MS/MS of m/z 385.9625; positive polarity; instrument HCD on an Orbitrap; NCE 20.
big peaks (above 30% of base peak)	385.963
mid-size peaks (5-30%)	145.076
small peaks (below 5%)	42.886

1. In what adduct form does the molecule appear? [M+H]+
2. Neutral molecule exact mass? 384.9554
3. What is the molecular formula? C13H12BrN3O2S2
4. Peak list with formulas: 145.076 C9H9N2+
5. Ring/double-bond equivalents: 9
6. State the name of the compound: 5-BROMO-N-(2-{1H-PYRROLO[2,3-B]PYRIDIN-3-YL}ETHYL)THIOPHENE-2-SULFONAMIDE
7. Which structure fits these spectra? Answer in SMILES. O=S(=O)(NCCc1c[nH]c2ncccc12)c1ccc(Br)s1
